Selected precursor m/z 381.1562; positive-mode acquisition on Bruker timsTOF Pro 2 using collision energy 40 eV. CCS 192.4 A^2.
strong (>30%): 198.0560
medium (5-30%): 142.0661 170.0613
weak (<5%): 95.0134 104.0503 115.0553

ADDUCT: [M+H]+
NEUTRAL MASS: 380.1485
CANDIDATE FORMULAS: C10H24ClF3N8S (+1.0 ppm), C15H23F3N4O2S (-1.2 ppm), C20H20N4O4 (+1.2 ppm), C10H18F6N8O (-4.9 ppm); 109 CHNOPSFCl formulas within 10 ppm
FORMULA: C20H20N4O4
FRAGMENTS: 198.0560 C12H8NO2+; 170.0613 C11H8NO+; 142.0661 C10H8N+
SMILES: COC1CC(c2nnc(C)o2)N(C(=O)c2ccc(Oc3ccccc3)nc2)C1
NAME: 5-[(2R,4R)-4-methoxy-2-(5-methyl-1,3,4-oxadiazol-2-yl)pyrrolidine-1-carbonyl]-2-phenoxypyridine
